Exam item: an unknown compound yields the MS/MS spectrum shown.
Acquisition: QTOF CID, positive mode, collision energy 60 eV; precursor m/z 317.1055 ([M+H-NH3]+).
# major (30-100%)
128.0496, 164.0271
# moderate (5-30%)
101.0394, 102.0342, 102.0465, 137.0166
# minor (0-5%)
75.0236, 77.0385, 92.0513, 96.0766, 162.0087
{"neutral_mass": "333.1244", "precursor_ion": "C17H18ClN2O2+", "fragments": "164.0271 C9H7ClN+, 128.0496 C9H6N+, 101.0394 C8H5+, 92.0513 C6H6N+", "formula": "C17H20ClN3O2", "rdbe": "9", "groups": "amide, benzene ring, indole, aryl chloride", "smiles": "NC(=O)C1(NC(=O)Cn2ccc3ccc(Cl)cc32)CCCCC1"}
